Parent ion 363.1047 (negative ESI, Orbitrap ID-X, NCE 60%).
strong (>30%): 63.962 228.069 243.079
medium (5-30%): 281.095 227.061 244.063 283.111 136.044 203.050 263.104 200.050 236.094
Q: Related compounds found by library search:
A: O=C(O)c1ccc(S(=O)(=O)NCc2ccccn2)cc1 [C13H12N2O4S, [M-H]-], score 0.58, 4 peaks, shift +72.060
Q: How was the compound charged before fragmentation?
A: [M-H]-
Q: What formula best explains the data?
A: C15H17FN6O2S
Q: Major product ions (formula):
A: 228.069 C11H7FN5-; 136.044 C4H10NO2S-; 63.962 O2S-
Q: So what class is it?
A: Pyridines and derivatives / Bipyridines and oligopyridines
Q: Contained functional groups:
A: sulfonamide, pyridine, aryl fluoride
Q: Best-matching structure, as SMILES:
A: CC(C)(C)NS(=O)(=O)c1cncc(-c2cc(F)c3nc(N)nn3c2)c1
